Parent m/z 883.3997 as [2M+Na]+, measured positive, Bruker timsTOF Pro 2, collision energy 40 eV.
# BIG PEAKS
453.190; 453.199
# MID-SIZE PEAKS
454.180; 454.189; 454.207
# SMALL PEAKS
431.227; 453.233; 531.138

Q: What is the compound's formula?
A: C27H27FN2O2
